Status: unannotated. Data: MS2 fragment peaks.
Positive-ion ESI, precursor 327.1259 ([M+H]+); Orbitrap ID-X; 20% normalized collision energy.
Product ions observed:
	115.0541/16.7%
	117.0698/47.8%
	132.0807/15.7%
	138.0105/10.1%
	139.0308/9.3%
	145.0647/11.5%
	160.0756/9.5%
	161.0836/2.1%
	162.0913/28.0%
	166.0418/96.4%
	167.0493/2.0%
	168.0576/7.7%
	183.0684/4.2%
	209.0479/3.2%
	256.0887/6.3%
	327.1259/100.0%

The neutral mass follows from [M+H]+ as 327.1259 - 1.0073 = 326.1186 Da.
Formula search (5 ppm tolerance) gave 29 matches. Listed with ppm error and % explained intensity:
C19H19ClN2O +0.1 ppm, 100%
C18H19N2O2P +0.6 ppm, 99%
C8H17F2N8O2P +1.9 ppm, 99%
Fragment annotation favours C19H19ClN2O, with a +0.1 ppm error and RDBE of 11.
Fragment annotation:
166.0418 C9H9ClN+, loss of C10H11NO
162.0913 C10H12NO+, loss of C9H8ClN
145.0647 C10H9O+, loss of C9H11ClN2
138.0105 C7H5ClN+, loss of C12H15NO
132.0807 C9H10N+, loss of C10H10ClNO
117.0698 C9H9+, loss of C10H11ClN2O
115.0541 C9H7+, loss of C10H13ClN2O
Fragment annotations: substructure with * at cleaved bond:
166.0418 *N=C(CC)c1cccc(Cl)c1
162.0913 *NC(=O)C1CC1c1ccccc1
145.0647 *C(=O)C1CC1c1ccccc1
138.0105 *N=C(*)c1cccc(Cl)c1
Correct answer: CCC(=NNC(=O)C1CC1c1ccccc1)c1cccc(Cl)c1 with formula C19H19ClN2O
